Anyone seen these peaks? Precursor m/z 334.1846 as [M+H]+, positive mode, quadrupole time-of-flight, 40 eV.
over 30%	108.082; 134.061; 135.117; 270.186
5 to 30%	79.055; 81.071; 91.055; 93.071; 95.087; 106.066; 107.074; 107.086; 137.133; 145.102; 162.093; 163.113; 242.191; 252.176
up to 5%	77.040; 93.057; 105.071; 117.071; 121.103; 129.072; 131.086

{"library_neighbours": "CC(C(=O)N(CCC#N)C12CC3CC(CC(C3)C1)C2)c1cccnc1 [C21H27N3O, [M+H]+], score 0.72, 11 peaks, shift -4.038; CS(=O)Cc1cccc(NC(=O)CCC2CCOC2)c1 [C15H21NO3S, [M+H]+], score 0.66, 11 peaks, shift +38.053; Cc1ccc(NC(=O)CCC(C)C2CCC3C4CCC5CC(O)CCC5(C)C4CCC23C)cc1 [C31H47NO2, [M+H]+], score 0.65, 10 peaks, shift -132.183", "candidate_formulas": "C19H27NO2S (+3.2 ppm), C11H23N7O5 (+3.8 ppm), C14H28ClN5S (+5.8 ppm); 26 CHNOPSFCl formulas within 10 ppm", "formula": "C19H27NO2S", "precursor_ion": "C19H28NO2S+", "smiles": "[O-][S+](C)Cc1cccc(NC(=O)C2CCC3CCCCC3C2)c1", "name": "N-[3-(methanesulfinylmethyl)phenyl]-decahydronaphthalene-2-carboxamide"}
